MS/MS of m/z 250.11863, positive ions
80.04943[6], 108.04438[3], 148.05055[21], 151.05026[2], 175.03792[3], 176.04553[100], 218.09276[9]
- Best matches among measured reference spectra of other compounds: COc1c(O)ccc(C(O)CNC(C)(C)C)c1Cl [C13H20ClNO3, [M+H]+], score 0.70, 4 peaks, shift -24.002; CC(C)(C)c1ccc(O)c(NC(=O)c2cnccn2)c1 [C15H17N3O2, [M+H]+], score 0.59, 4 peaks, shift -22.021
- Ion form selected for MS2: [M+H]+
- Which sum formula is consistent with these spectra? C12H15N3O3
- Which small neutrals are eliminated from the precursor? CH4O (methanol) to 218.09276
- Chemical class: Organoheterocyclic compounds > Benzimidazoles > 2-benzimidazolylcarbamic acid esters
- Which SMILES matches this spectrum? CCCOc1ccc2nc(NC(=O)OC)[nH]c2c1
- Any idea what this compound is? Oxibendazole
- Instrument: Orbitrap ID-X
- Energy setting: NCE 60
